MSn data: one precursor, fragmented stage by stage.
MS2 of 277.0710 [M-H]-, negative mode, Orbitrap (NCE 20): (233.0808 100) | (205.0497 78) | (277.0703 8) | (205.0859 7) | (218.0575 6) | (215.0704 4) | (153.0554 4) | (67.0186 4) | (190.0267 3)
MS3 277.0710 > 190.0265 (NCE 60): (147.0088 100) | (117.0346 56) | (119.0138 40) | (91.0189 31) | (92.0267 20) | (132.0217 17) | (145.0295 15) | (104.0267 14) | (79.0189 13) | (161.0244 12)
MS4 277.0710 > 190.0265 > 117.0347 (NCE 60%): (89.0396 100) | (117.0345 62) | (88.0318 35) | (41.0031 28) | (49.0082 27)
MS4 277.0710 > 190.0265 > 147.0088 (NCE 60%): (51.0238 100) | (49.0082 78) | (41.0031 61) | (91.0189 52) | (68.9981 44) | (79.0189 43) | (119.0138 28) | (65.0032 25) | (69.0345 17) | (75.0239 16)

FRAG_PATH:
C14H13O6- -(C4H7O2)-> C10H6O4- -(C2H3O)-> C8H3O3-
- Chemical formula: C14H14O6
- Putative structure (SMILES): COc1cc(OC)c2c(=O)cc(CCC(=O)O)oc2c1
